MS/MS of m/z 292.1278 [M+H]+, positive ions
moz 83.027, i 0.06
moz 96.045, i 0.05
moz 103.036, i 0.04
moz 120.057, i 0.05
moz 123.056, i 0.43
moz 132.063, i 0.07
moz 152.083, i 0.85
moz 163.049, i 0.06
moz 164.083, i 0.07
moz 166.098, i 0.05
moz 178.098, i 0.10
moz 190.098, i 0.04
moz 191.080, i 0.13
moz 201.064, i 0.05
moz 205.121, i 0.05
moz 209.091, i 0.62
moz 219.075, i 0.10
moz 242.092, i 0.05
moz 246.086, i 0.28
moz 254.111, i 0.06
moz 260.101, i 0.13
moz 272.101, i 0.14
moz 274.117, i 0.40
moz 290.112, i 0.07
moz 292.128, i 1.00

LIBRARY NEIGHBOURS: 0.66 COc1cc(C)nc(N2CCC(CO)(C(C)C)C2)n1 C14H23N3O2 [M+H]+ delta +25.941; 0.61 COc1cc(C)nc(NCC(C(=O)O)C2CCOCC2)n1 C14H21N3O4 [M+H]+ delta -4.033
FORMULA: C12H16F3N3O2
FRAGMENTS: 274.117 C12H15F3N3O+; 260.101 C11H13F3N3O+; 246.086 C10H11F3N3O+; 242.092 C11H11F3N3+; 178.098 C9H12N3O+; 166.098 C8H12N3O+; 132.063 C6H8F2N+; 103.036 C5H5F2+
SMILES: COc1cc(C)nc(N2CCC(O)(C(F)(F)F)CC2)n1
NAME: 1-(4-methoxy-6-methylpyrimidin-2-yl)-4-(trifluoromethyl)piperidin-4-ol
INSTRUMENT: Bruker timsTOF Pro 2
COLLISION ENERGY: 40 eV
